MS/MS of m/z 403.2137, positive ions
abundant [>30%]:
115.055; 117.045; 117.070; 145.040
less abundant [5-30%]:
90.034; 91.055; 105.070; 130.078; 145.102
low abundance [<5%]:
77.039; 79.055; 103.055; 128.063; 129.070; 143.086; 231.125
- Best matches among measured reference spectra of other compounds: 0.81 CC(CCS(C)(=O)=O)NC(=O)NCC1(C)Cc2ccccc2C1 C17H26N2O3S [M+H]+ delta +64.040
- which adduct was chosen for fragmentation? [M+H]+
- Which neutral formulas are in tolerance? C24H26N4O2 (+2.1 ppm), C18H33F3O4S (+3.1 ppm), C17H33ClF2N2O4 (-8.1 ppm), C22H25F3N4 (+8.2 ppm); 93 CHNOPSFCl formulas within 10 ppm
- Which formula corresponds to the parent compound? C24H26N4O2
- Molecule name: 5-{4-[1-(2-methylphenyl)cyclobutanecarbonyl]piperazine-1-carbonyl}-1H-1,3-benzodiazole
- Output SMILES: Cc1ccccc1C1(C(=O)N2CCN(C(=O)c3ccc4[nH]cnc4c3)CC2)CCC1
- MS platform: Bruker timsTOF Pro 2
- Collision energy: 60 eV
- Collision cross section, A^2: 202.9
